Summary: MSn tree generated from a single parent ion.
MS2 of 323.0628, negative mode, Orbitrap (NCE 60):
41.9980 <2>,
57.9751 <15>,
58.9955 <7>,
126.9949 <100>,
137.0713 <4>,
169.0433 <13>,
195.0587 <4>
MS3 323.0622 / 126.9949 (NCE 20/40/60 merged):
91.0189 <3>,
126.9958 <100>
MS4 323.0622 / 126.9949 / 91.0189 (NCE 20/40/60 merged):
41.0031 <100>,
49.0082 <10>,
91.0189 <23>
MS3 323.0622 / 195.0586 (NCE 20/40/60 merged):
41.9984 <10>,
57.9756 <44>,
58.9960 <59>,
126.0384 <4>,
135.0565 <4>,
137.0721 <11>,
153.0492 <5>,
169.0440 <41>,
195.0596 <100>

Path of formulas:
C15H16ClN2O2S-, minus C9H12N2OS gives C6H4ClO-, minus ClH gives C6H3O-
1. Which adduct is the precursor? [M-H]-
2. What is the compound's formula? C15H17ClN2O2S
3. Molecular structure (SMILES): CCCc1cc(=O)nc(SCCOc2ccc(Cl)cc2)[nH]1
